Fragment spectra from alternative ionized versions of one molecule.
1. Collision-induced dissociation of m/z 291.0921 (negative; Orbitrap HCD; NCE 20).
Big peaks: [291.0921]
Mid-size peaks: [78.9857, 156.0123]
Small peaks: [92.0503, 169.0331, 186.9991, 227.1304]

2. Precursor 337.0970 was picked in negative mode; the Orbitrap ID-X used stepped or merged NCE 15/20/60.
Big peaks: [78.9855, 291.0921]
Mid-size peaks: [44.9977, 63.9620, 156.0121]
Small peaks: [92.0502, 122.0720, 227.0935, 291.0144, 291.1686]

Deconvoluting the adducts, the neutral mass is 292.0994 from 291.0921 as [M-H]-; 292.0988 from 337.0970 as [M+HCOO]-.
Composition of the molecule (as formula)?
C13H16N4O2S
What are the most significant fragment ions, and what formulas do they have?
from the [M+HCOO]- precursor, 291.0921 C13H15N4O2S-, 156.0121 C6H6NO2S-, 78.9855 CH3O2S-, 63.9620 O2S-
Inferred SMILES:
c1(S(C)(=O)=O)ccc(CNc2cc(CC)ncn2)cn1
